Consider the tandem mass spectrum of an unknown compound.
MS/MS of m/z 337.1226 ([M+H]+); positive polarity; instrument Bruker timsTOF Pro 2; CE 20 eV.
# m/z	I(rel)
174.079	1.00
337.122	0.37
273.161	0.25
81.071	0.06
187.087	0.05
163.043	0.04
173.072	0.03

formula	C16H20N2O4S
name	N-[4-methyl-3-(1,3-oxazol-2-yl)phenyl]-1-(oxan-2-yl)methanesulfonamide
smiles	o1ccnc1-c1cc(NS(=O)(=O)CC2CCCCO2)ccc1C
